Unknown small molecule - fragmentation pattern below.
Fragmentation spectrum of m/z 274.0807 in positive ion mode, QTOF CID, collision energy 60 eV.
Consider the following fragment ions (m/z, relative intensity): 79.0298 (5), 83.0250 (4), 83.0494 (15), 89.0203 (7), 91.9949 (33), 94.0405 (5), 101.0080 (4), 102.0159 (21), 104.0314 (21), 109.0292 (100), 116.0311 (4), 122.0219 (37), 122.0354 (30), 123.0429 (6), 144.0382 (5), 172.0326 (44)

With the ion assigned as [M+H]+, the free molecule has mass 274.0807 - 1.0073 = 273.0734.
My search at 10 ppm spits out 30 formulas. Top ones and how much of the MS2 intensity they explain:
C12H14F2NO2P +1.5 ppm, 100%
C8H12ClN7O2 -2.5 ppm, 90%
C11H10F3N3O2 +3.3 ppm, 100%
C9H7N9O2 +4.2 ppm, 90%
Equal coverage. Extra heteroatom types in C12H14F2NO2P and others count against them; C11H10F3N3O2 stands (+3.3 ppm, RDBE 7).
The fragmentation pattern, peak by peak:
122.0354 C5H4N3O+, loss of C6H7F3O
116.0311 C5H4F2N+, loss of C6H7FN2O2
109.0292 C6H5O2+, loss of C5H6F3N3
94.0405 C4H4N3+, loss of C7H7F3O2
83.0494 C5H7O+, loss of C6H4F3N3O
Identity: 2-methyl-N-[1-methyl-5-(trifluoromethyl)-1H-pyrazol-3-yl]furan-3-carboxamide, C11H10F3N3O2, structure Cc1occc1C(=O)Nc1cc(C(F)(F)F)n(C)n1.
